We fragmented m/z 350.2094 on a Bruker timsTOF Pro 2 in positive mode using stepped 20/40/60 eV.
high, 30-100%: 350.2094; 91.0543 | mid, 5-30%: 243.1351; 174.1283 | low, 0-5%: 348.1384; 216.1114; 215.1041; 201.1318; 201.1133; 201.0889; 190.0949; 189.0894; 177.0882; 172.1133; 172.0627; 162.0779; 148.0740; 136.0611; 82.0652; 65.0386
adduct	[M+H]+
candidate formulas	C19H23N7 (+1.8 ppm), C15H28FN3O5 (+2.4 ppm), C23H27NO2 (-5.9 ppm), C14H29FN5O2P (-6.2 ppm), C20H28FNO3 (-9.2 ppm); 29 CHNOPSFCl formulas within 10 ppm
formula	C19H23N7
fragments	243.1351 C12H15N6+, 189.0894 C8H9N6+, 174.1283 C12H16N+, 162.0779 C7H8N5+, 91.0543 C7H7+
smiles	C1CC(CNc2ncnc(-n3cccn3)c2N)CN1Cc1ccccc1
name	N4-[(1-benzylpyrrolidin-3-yl)methyl]-6-(1H-pyrazol-1-yl)pyrimidine-4,5-diamine
